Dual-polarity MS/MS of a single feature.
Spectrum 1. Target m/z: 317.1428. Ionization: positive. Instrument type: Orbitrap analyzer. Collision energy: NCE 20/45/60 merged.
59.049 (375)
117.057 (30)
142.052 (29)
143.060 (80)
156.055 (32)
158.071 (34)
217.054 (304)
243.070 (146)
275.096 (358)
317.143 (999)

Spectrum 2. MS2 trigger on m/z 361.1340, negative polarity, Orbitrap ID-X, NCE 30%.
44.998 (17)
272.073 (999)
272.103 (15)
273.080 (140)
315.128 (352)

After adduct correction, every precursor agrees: 316.1355 from 317.1428 as [M+H]+, 316.1358 from 361.1340 as [M+HCOO]-.
formula	C16H20N4OS
fragments	from the [M+HCOO]- precursor, 315.128 C16H19N4OS-; 273.080 C13H13N4OS-
smiles	COCCn1c(SC(C)C)nnc1-c1c[nH]c2ccccc12
